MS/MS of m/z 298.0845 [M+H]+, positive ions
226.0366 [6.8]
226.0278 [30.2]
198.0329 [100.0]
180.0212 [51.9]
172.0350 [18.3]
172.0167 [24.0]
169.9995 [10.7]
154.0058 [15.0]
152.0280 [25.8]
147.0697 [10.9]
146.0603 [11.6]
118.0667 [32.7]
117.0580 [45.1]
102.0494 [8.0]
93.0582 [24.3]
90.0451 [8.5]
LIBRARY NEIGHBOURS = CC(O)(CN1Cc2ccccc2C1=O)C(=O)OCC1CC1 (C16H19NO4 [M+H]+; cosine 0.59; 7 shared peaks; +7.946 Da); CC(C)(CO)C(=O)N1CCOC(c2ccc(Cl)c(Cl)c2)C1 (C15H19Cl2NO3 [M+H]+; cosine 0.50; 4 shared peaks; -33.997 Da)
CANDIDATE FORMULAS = C14H16ClNO4 (+1.5 ppm), C12H13ClFN5O (-6.9 ppm), C9H16FN3O5S (-7.6 ppm); 46 CHNOPSFCl formulas within 10 ppm
FORMULA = C14H16ClNO4
RDBE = 7
GROUPS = carboxylic acid, amide, benzene ring, aryl chloride
SMILES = CC(OCC1CC1)C(=O)Nc1ccc(Cl)c(C(=O)O)c1
INSTRUMENT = Bruker timsTOF Pro 2
COLLISION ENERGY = 40 eV
CCS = 170.4
